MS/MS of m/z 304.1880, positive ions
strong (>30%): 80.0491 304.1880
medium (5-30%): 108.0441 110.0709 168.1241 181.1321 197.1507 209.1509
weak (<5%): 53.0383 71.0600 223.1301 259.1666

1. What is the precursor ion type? [M+H]+
2. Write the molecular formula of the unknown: C14H21N7O
3. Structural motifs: amide
4. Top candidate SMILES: CN(C)c1nc(CNC(=O)Cn2cccc2)nc(N(C)C)n1
5. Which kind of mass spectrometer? Orbitrap ID-X
6. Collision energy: NCE 20/45/60 merged
